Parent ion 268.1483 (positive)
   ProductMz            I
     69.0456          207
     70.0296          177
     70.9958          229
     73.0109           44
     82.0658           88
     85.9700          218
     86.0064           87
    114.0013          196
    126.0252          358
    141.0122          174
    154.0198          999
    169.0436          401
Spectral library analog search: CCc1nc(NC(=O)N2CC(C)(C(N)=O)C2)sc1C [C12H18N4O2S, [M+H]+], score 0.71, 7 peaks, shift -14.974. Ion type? [M+H]+. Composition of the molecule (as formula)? C13H21N3OS. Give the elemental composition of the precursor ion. C13H22N3OS+. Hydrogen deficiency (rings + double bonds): 5. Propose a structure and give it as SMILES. C(C(=C)C)N(CC)C(=O)Nc1sc(CC)nc1C. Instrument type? Bruker timsTOF Pro 2. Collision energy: 60 eV. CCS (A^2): 163.6.
